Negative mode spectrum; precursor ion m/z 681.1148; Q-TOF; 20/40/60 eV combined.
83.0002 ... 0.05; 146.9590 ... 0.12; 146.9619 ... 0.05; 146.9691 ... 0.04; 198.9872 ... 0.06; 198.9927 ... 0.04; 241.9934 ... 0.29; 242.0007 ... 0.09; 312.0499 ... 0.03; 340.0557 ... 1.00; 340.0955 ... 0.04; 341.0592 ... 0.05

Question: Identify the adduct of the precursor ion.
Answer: [2M-H]-
Question: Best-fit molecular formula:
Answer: C12H15N5O3S2
Question: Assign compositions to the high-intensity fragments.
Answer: 146.9590 C4H3O2S2-
Question: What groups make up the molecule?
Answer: sulfone, urea, thiophene
Question: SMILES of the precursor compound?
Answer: CC1CC(NC(=O)Nc2cn(C)nn2)c2ccsc2S1(=O)=O
